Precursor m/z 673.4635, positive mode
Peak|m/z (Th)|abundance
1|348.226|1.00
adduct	[2M+Na]+
formula	C17H31N3O3
instrument	Bruker timsTOF Pro 2
collision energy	40 eV
ccs	257.3
